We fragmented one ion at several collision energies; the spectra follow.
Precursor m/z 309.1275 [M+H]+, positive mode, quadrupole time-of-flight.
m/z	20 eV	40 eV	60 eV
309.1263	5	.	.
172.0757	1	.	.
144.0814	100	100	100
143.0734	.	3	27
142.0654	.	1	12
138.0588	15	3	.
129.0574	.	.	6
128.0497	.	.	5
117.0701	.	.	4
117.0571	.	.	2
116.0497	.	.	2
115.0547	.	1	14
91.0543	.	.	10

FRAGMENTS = 144.0814 C10H10N+; 143.0734 C10H9N+; 142.0654 C10H8N+; 138.0588 C4H12NO2S+; 115.0547 C9H7+
FORMULA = C15H20N2O3S
SMILES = CCS(=O)(=O)CCNC(=O)Cc1c[nH]c2cc(C)ccc12
